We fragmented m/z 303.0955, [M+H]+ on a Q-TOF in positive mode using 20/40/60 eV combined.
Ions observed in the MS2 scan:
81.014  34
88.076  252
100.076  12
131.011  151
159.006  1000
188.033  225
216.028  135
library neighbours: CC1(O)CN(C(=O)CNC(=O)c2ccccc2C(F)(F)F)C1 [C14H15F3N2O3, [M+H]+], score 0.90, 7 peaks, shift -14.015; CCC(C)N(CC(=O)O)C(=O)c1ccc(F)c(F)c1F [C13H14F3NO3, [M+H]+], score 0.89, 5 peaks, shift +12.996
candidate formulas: C14H17F2O3P (-0.4 ppm), C13H13F3N2O3 (+1.3 ppm), C11H15F5N2S (+2.0 ppm), C10H17F3N2O3S (-9.8 ppm); 51 CHNOPSFCl formulas within 10 ppm
formula: C13H13F3N2O3
fragments: 188.033 C8H5F3NO+; 159.006 C7H2F3O+; 88.076 C4H10NO+
smiles: O=C(NCC(=O)N1CCOCC1)c1ccc(F)c(F)c1F
